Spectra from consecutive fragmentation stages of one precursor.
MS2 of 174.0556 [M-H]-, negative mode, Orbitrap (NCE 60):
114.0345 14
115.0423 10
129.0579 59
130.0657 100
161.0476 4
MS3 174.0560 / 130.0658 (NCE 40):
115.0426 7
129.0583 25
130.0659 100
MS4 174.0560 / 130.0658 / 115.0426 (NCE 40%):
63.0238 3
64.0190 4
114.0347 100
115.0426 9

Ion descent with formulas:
C10H8NO2-, minus CO2 gives C9H8N-, minus CH3 gives C8H5N-
Which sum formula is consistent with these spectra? C10H9NO2. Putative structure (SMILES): Cc1ccc2cc(C(=O)O)[nH]c2c1. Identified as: 6-Methyl-1H-indole-2-carboxylic acid.
